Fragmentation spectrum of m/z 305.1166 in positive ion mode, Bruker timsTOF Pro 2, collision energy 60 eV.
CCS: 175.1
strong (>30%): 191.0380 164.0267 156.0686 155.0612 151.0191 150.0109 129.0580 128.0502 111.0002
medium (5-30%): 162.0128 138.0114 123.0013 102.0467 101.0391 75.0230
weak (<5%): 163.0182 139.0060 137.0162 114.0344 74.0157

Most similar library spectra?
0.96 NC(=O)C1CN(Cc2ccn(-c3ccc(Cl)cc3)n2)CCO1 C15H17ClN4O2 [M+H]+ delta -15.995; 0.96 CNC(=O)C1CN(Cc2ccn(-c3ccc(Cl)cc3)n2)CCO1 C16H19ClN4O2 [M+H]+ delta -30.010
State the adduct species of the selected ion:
[M+H]+
What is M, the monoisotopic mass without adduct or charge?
304.1091
What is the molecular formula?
C15H17ClN4O
Note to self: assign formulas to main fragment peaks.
191.0380 C10H8ClN2+, 162.0128 C9H5ClN+, 156.0686 C10H8N2+, 155.0612 C10H7N2+, 128.0502 C9H6N+, 111.0002 C6H4Cl+, 75.0230 C6H3+, 74.0157 C6H2+
Total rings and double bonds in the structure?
9
Proposed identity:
1-{[1-(4-chlorophenyl)-1H-pyrazol-3-yl]methyl}-1,4-diazepan-5-one
Top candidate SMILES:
O=C1CCN(Cc2ccn(-c3ccc(Cl)cc3)n2)CCN1
